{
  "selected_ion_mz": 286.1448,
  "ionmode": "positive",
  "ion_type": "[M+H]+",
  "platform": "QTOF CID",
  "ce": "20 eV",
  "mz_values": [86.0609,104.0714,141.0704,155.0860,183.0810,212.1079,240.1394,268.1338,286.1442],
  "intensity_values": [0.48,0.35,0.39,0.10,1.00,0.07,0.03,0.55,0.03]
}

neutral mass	285.1365
formula	C17H19NO3
fragments	268.1338 C17H18NO2+, 212.1079 C14H14NO+, 183.0810 C13H11O+, 155.0860 C12H11+, 141.0704 C11H9+, 104.0714 C4H10NO2+, 86.0609 C4H8NO+
name	2-methyl-3-[3-(naphthalen-2-yl)propanamido]propanoic acid
smiles	CC(CNC(=O)CCc1ccc2ccccc2c1)C(=O)O
